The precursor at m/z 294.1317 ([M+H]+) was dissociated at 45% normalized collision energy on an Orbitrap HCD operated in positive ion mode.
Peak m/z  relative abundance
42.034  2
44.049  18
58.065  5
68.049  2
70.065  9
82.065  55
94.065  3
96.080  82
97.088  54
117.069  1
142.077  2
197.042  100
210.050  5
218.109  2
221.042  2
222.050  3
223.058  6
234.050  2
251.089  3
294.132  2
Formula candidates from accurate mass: C13H18F3NO3 (+1.9 ppm), C19H19NS (+2.1 ppm), C11H15N7O3 (+2.7 ppm), C9H17F2N7S (+3.4 ppm); 13 CHNOPSFCl formulas within 5 ppm
Neutral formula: C19H19NS
Elemental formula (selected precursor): C19H20NS+
Product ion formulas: 197.042 C13H9S+; 96.080 C6H10N+; 82.065 C5H8N+
Groups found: tertiary amine; benzene ring
Please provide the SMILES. CN1CCC(=C2c3ccccc3Sc3ccccc32)CC1
What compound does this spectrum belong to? pimethixene
